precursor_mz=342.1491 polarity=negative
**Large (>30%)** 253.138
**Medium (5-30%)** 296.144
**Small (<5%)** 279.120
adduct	[M+HCOO]-
formula	C14H23N3O2S
smiles	CCC(C)C(NC(N)=O)C(=O)NC(C)Cc1cccs1
instrument	Bruker timsTOF Pro 2
collision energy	20 eV
ccs	179.4
